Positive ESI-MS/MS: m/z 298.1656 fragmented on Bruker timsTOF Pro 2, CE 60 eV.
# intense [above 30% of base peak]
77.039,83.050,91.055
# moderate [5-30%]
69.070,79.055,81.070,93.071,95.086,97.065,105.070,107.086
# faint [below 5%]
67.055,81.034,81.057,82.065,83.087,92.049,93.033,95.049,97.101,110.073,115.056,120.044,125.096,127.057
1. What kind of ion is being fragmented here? [M+H]+
2. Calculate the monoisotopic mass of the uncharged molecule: 297.1576
3. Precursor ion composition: C15H24NO5+
4. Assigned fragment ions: 107.086 C8H11+, 105.070 C8H9+, 97.065 C6H9O+, 95.086 C7H11+, 91.055 C7H7+, 83.050 C5H7O+, 79.055 C6H7+, 77.039 C6H5+
5. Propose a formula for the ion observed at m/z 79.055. C6H7+
6. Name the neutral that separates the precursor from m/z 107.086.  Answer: C7H13NO5
7. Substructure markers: 69.070 = prenyl cation
8. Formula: C15H23NO5
9. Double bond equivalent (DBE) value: 5
10. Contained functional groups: amide, alcohol
11. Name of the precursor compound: (3R,4S,5R)-N-{7,7-dimethyl-2-oxabicyclo[3.2.0]heptan-6-yl}-3,4,5-trihydroxycyclohex-1-ene-1-carboxamide
12. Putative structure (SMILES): CC1(C)C(NC(=O)C2=CC(O)C(O)C(O)C2)C2CCOC21
